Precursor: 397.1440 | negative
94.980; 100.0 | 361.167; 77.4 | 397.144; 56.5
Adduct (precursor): [M+Cl]-. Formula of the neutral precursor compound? C21H22N4O2. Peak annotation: 361.167 C21H21N4O2-. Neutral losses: ClH (hydrogen chloride) to 361.167. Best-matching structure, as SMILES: Cc1cc(C)cc(C(=O)NCC(=O)NCc2ccccc2-n2ccnc2)c1. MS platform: Orbitrap ID-X. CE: NCE 15%.
